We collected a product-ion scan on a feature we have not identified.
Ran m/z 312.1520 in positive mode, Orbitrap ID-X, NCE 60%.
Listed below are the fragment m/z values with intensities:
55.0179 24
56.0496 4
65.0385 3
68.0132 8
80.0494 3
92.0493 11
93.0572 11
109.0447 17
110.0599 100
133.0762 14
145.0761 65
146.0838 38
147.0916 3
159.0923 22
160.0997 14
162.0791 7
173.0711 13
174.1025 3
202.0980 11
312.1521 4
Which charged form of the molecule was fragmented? [M+H]+. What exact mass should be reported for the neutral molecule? 311.1434. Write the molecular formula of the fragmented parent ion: C18H19FN3O+. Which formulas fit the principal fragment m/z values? 202.0980 C11H12N3O+, 173.0711 C10H9N2O+, 146.0838 C9H10N2+, 145.0761 C9H9N2+, 133.0762 C8H9N2+, 109.0447 C7H6F+, 68.0132 C3H2NO+, 55.0179 C3H3O+. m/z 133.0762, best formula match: C8H9N2+. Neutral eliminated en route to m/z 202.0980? C7H7F. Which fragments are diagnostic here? 109.0447 = fluorobenzyl. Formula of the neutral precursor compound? C18H18FN3O. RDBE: 11. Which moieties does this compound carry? amide; benzene ring; pyridine; imidazole; aryl fluoride. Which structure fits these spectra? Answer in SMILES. Cc1ccc2nc(C)c(C(=O)N(C)Cc3ccc(F)cc3)n2c1. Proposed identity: N-(4-fluorobenzyl)-N,2,6-trimethylimidazo[1,2-a]pyridine-3-carboxamide.
